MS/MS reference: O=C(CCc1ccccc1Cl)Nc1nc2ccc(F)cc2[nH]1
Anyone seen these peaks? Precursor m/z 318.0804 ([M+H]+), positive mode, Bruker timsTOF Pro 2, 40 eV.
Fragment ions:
mass/charge|int
103.054|6
110.040|3
125.016|3
139.031|13
152.062|100
